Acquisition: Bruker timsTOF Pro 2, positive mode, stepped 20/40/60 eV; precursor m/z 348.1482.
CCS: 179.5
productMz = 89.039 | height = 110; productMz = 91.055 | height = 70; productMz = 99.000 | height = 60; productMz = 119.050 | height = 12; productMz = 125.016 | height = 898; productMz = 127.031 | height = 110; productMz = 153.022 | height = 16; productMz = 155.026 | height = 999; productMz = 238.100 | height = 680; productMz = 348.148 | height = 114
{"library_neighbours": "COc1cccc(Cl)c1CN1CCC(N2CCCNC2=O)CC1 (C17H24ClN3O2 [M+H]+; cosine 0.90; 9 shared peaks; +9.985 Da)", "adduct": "[M+H]+", "formula": "C18H22ClN3O2", "fragments": "238.100 C13H17ClNO+, 155.026 C8H8ClO+, 127.031 C7H8Cl+, 125.016 C7H6Cl+, 89.039 C7H5+", "diagnostic_ions": "125.016 = chlorobenzyl; 91.055 = benzyl/tropylium", "smiles": "COc1cccc(Cl)c1CNC1(c2noc(C3CC3)n2)CCCC1"}
